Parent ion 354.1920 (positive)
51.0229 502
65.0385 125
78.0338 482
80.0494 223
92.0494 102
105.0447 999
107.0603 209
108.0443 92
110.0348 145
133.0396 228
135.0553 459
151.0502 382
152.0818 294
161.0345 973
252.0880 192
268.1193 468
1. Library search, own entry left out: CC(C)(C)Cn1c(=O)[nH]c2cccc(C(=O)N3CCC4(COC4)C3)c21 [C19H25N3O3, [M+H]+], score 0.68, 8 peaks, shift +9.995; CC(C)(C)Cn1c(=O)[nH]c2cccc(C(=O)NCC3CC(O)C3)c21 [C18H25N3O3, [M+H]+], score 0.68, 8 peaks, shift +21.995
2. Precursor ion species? [M+H]+
3. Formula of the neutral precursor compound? C19H23N5O2
4. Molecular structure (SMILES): CC(C)c1cc(NC(=O)c2ccc3c(c2)[nH]c(=O)n3C2CCCC2)n[nH]1
5. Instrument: Orbitrap ID-X, MSn scans merged into one pseudo-MS2
6. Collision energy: stepped or merged NCE 20/40/45/60
